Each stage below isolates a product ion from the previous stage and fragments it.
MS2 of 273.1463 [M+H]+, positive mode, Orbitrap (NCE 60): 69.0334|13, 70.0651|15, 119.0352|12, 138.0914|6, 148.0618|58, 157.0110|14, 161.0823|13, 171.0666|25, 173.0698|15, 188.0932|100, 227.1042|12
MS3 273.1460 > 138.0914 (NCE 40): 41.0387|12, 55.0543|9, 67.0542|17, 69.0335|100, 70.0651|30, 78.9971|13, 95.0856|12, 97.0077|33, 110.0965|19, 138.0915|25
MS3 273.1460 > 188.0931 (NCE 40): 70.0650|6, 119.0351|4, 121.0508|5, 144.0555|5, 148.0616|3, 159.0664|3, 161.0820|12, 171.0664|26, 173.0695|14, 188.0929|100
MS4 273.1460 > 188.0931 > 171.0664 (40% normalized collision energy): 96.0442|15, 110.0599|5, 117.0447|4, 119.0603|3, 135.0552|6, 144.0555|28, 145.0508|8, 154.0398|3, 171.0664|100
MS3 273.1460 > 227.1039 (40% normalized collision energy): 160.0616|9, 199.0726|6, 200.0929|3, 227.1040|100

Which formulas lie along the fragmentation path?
C13H17N6O+ -(C5H5N5)-> C8H12NO+
C13H17N6O+ -(C4H7NO)-> C9H10N5+ -(H3N)-> C9H7N4+
C13H17N6O+ -(C2H6O)-> C11H11N6+
Formula	C13H16N6O
Smiles	O=C1CCCN1C1CCN(c2ncnc3nc[nH]c23)C1
